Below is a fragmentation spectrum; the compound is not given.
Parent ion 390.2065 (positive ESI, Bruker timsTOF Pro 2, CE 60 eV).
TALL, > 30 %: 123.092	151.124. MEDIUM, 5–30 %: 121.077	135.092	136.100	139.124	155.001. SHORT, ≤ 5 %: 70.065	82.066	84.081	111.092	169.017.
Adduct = [M+H]+
Formula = C20H28ClN5O
Name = 3-chloro-N-[(3,5-diethyl-1-methyl-1H-pyrazol-4-yl)methyl]-5-(piperidine-1-carbonyl)pyridin-2-amine
Smiles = CCc1nn(C)c(CC)c1CNc1ncc(C(=O)N2CCCCC2)cc1Cl
